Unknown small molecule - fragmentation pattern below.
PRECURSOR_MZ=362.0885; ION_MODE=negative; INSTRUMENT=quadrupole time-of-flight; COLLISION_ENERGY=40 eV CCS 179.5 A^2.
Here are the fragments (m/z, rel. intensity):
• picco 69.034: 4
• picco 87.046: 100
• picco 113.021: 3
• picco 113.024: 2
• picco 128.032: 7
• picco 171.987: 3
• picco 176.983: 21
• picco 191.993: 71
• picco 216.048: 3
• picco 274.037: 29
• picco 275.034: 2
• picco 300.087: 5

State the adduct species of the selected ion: [M-H]-
Which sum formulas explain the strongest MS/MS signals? 274.037 C11H10F2NO3S-, 191.993 C6H4F2NO2S-, 87.046 C4H7O2-
Any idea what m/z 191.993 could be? C6H4F2NO2S-
Top-ranked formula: C15H19F2NO5S
Does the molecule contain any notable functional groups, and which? carboxylic acid; alcohol; sulfonamide; benzene ring; piperidine; aryl fluoride
Best-matching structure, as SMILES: C1CC(O)(C(C)(C)C(=O)O)CCN1S(=O)(=O)c1cc(F)cc(F)c1
Common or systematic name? 2-[1-(3,5-difluorobenzenesulfonyl)-4-hydroxypiperidin-4-yl]-2-methylpropanoic acid
